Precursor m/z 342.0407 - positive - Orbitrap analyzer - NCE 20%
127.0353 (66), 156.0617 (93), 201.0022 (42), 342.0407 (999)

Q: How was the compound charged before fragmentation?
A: [M+H]+
Q: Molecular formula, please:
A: C14H14BrF2N3
Q: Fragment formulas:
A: 201.0022 C7H10BrN2+, 156.0617 C8H8F2N+, 127.0353 C7H5F2+
Q: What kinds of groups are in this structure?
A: tertiary amine, benzene ring, pyrazole, aryl fluoride, aryl bromide
Q: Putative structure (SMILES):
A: Fc1ccc(CN2CC(Cn3cc(Br)cn3)C2)cc1F
